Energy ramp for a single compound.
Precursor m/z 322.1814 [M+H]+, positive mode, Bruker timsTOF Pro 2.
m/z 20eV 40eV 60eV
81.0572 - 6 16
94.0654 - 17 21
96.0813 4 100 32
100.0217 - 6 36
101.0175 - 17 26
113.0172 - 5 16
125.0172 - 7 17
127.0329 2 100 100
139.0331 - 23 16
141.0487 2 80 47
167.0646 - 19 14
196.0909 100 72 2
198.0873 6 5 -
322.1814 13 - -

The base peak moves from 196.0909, C9H14N3S+, at the lowest energy to 127.0329, C5H7N2S+, at the highest.
Formula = C14H23N7S
Smiles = CCCCn1nnnc1CN1CCN(c2nccs2)C(C)C1
Name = 4-[(1-butyl-1H-1,2,3,4-tetrazol-5-yl)methyl]-2-methyl-1-(1,3-thiazol-2-yl)piperazine
